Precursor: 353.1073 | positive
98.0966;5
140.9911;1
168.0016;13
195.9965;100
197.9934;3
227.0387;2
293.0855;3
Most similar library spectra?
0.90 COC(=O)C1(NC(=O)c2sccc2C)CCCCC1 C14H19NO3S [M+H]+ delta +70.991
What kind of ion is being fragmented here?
[M+H]+
What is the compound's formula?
C17H18ClFN2O3
Which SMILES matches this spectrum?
Cc1onc(-c2c(F)cccc2Cl)c1C(=O)N(C)C1CCCC1O
Which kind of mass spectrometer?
Bruker timsTOF Pro 2
Collision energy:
40 eV
CCS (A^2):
172.8
